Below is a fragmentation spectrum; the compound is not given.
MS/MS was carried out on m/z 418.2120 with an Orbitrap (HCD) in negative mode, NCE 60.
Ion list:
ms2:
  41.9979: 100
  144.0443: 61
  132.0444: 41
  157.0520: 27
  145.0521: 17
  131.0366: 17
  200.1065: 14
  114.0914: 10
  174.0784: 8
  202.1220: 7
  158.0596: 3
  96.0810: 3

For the [M-H]- case the neutral comes to 418.2120 + 1.0073 = 419.2193 Da.
formula_candidates=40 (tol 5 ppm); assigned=C25H29N3O3; error=-3.9 ppm; rdbe=13
Fragment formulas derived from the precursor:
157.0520 C10H7NO-, loss of C15H21N2O2
145.0521 C9H7NO-, loss of C16H21N2O2
144.0443 C9H6NO-, loss of C16H22N2O2
132.0444 C8H6NO-, loss of C17H22N2O2
41.9979 CNO-, loss of C24H28N2O2; cyanate
Portions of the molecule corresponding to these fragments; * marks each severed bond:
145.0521 *c1c[nH]c2ccc(OC)cc12
144.0443 *c1c[nH]c2ccc(OC)cc12
132.0444 *N1Cc2ccccc2C1=O
Class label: Organic acids and derivatives / Carboxylic acids and derivatives
Spectrum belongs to EiM08-27871 (C25H29N3O3); structure given as COc1ccc2[nH]cc(CCNC(=O)C(CC(C)C)N3Cc4ccccc4C3=O)c2c1.
